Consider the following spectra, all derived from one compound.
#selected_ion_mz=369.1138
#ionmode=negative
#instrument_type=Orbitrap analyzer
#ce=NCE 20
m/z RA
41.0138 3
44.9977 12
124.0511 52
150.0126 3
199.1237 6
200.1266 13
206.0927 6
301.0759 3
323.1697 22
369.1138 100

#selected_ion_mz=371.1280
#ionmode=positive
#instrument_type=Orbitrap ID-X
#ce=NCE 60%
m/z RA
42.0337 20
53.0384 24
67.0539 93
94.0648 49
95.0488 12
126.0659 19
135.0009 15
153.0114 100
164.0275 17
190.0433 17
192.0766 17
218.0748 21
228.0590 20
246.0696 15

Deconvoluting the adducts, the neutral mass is 370.1211 from 369.1138 as [M-H]-; 370.1207 from 371.1280 as [M+H]+.
formula	C17H18N6O2S
fragments	from the [M-H]- precursor, 206.0927 C10H12N3O2-; 124.0511 C5H6N3O-
name	N-(6-methoxypyrimidin-4-yl)-1-{thieno[2,3-d]pyrimidin-4-yl}piperidine-3-carboxamide
smiles	C(=O)(Nc1cc(OC)ncn1)C1CCCN(c2ncnc3sccc23)C1
